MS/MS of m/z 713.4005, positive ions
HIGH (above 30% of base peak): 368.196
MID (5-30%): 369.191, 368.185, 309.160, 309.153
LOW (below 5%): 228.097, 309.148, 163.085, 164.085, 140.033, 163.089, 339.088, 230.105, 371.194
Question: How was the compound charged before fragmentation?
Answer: [2M+Na]+
Question: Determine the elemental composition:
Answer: C19H27N3O3
Question: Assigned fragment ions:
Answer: 309.160 C19H21N2O2+
Question: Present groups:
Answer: amide, alcohol, aniline nitrogen, benzene ring, piperidine, pyrrolidine
Question: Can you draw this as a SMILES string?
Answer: NC(=O)CC1(O)CCCN(C(=O)c2cc(C)ccc2N2CCCC2)C1
Question: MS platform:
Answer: Bruker timsTOF Pro 2
Question: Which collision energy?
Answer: 60 eV
Question: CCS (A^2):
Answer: 261.4
